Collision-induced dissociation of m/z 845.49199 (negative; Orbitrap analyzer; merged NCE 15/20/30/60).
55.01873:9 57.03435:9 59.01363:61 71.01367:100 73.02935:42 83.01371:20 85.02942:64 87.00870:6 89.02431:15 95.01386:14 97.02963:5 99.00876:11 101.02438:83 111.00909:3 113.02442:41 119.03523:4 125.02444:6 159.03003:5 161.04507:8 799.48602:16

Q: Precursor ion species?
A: [M+HCOO]-
Q: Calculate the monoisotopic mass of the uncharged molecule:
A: 800.4922
Q: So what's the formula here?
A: C42H72O14
Q: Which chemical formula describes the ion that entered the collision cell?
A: C43H73O16-
Q: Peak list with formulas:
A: 101.02438 C4H5O3-, 85.02942 C4H5O2-, 71.01367 C3H3O2-
Q: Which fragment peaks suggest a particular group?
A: 113.02442 = hexuronic-acid or hexose ring fragment, 59.01363 = acetate or sugar cross-ring ion
Q: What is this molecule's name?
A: Mogroside II-A2
Q: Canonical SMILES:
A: CC(C)(O)C(O)CCC(C)C1CCC2(C)C3CC=C4C(CCC(OC5OC(COC6OC(CO)C(O)C(O)C6O)C(O)C(O)C5O)C4(C)C)C3(C)C(O)CC12C
